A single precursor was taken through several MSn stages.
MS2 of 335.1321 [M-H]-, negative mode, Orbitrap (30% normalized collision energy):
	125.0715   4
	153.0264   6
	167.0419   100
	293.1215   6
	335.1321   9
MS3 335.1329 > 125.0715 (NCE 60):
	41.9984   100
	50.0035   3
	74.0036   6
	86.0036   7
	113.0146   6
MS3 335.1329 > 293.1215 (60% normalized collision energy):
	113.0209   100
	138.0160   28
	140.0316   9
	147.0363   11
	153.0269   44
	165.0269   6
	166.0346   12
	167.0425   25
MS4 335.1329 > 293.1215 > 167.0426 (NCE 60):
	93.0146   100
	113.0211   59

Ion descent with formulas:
C16H17F2N4O2- -(C10H8F2N2O)-> C6H9N2O-
C16H17F2N4O2- -(C2H2O)-> C14H15F2N4O- -(C6H10N2O)-> C8H5F2N2-
{"formula": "C16H18F2N4O2", "smiles": "CC(=O)N1CCC(NC(=O)Cn2cnc3cc(F)c(F)cc32)CC1"}
